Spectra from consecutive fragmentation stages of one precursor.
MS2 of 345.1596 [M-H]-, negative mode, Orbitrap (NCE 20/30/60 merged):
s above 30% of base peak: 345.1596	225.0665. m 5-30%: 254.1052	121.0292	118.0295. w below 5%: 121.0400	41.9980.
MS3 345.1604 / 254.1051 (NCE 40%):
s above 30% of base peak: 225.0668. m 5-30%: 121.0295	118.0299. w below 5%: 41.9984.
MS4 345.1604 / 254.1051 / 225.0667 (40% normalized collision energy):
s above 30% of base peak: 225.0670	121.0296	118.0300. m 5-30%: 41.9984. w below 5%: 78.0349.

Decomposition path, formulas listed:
C22H21N2O2-, minus C7H7 gives C15H14N2O2-, minus C2H5 gives C13H9N2O2-
Question: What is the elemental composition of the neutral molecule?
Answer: C22H22N2O2
Question: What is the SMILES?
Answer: CCOc1ccc(C(Cc2ccccc2)NC(=O)c2ccncc2)cc1
